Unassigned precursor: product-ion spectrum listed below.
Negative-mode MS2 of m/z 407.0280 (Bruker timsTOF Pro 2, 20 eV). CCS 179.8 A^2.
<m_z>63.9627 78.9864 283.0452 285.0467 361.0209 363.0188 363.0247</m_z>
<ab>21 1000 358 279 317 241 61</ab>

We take [M+HCOO]-, so the intact neutral weighs 407.0280 - 44.9982 = 362.0298 Da.
The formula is C13H19BrN2O3S (-0.5 ppm, RDBE 5).
Fragment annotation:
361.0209 C13H18BrN2O3S-, loss of formic acid from the adduct (CH2O2)
283.0452 C12H16BrN2O-, loss of C2H4O4S
78.9864 CH3O2S-, loss of C13H17BrN2O3
Bond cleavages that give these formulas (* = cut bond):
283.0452 *N(CC(=O)NC(C)C)c1ccc(Br)c(C)c1
78.9864 *S(C)(=O)=O
In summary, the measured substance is C(C(=O)NC(C)C)N(c1ccc(Br)c(C)c1)S(C)(=O)=O, of composition C13H19BrN2O3S.
